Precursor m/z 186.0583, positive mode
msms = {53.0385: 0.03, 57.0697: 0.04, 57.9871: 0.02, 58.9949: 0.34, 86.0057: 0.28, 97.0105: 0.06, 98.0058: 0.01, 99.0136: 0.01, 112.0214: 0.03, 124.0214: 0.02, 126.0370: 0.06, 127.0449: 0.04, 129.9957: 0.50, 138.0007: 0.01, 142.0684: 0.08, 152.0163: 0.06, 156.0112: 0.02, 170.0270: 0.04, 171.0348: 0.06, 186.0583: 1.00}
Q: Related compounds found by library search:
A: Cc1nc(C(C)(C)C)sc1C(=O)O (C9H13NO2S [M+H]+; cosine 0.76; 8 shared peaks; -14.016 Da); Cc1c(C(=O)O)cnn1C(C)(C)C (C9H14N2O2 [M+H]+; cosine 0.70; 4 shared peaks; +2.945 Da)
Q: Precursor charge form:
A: [M+H]+
Q: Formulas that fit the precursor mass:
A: C8H11NO2S (-0.1 ppm), C6H5F2N5 (-1.5 ppm)
Q: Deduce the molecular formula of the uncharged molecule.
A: C8H11NO2S
Q: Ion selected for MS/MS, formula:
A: C8H12NO2S+
Q: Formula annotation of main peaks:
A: 171.0348 C7H9NO2S+, 142.0684 C7H12NS+, 129.9957 C4H4NO2S+, 126.0370 C6H8NS+, 86.0057 C3H4NS+
Q: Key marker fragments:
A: 57.0697 = butyl cation
Q: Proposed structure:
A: CC(C)(C)c1ncsc1C(=O)O
Q: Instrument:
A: Orbitrap ID-X, MSn scans merged into one pseudo-MS2
Q: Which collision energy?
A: stepped or merged NCE 20/40/45/60
